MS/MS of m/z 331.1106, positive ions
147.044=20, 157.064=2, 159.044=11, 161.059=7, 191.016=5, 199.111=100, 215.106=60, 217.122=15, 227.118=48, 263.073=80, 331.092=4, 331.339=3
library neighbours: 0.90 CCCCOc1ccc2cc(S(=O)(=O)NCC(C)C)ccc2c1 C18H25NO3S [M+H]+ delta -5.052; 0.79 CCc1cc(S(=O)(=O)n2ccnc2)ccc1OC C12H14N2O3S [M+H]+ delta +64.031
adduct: [M+H]+
candidate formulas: C20H14F4 (+0.5 ppm), C18H11FN6 (+1.2 ppm), C17H18N2O3S (-1.5 ppm), C12H21F3N2OS2 (-4.3 ppm); 38 CHNOPSFCl formulas within 5 ppm
formula: C17H18N2O3S
fragments: 263.073 C14H15O3S+; 191.016 C10H7O2S+
groups: benzene ring, pyrazole
smiles: CCCCOc1ccc2cc(S(=O)(=O)n3cccn3)ccc2c1
instrument: Orbitrap ID-X
collision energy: NCE 20
